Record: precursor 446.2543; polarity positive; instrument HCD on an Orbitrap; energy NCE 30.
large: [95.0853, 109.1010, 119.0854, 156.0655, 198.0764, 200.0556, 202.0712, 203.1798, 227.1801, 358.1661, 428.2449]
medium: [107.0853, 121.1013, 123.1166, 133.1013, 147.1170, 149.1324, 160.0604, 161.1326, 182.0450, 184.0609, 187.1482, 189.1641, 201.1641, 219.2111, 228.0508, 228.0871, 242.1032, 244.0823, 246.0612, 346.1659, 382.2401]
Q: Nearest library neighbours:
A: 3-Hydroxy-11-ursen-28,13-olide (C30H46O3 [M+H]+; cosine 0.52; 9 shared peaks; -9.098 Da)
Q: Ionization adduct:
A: [M+H]+
Q: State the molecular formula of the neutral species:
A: C25H35NO6
Q: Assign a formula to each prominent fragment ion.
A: 428.2449 C25H34NO5+; 203.1798 C15H23+; 198.0764 C9H12NO4+
Q: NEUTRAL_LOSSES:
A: H2O (water) to 428.2449
Q: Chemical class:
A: Lipids and lipid-like molecules > Prenol lipids > Sesquiterpenoids
Q: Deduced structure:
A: CC=C(C)C1C=CC2CC(C)CC(C)C2C1C(O)=C1C(=O)NC(CC(C)(O)C(=O)O)C1=O
Q: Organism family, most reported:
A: Chaetomiaceae
